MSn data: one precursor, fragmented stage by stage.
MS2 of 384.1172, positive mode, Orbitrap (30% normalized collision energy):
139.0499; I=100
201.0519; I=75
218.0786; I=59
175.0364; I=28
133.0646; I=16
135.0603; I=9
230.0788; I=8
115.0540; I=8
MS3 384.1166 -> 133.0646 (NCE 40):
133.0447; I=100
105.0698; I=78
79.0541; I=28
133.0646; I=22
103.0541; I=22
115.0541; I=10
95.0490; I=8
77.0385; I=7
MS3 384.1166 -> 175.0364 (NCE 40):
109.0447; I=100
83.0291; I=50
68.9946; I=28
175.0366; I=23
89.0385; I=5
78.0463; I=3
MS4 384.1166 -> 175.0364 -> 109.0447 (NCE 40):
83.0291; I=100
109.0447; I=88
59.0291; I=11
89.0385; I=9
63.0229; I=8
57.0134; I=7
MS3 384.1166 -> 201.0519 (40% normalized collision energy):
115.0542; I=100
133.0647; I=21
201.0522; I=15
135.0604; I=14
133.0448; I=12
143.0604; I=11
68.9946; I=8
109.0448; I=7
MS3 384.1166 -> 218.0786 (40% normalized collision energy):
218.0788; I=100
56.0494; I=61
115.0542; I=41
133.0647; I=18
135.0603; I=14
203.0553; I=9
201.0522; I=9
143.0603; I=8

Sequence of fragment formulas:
C17H17F3N3O4+ -(C8H8F3N3O3)-> C9H9O+
C17H17F3N3O4+ -(C9H11N3O3)-> C8H6F3O+
C17H17F3N3O4+ -(C7H9N3O3)-> C10H8F3O+
C17H17F3N3O4+ -(C7H6N2O3)-> C10H11F3NO+
Adduct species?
[M+H]+
Candidate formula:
C17H16F3N3O4
Give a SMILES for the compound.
COC(=O)c1cnn(CC(=O)NC2(c3ccc(OC(F)(F)F)cc3)CC2)c1
